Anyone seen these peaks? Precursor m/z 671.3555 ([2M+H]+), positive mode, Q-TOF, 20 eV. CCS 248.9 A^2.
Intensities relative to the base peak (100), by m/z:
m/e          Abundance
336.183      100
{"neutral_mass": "335.1746", "formula": "C19H21N5O", "fragments": "336.183 C19H22N5O+"}
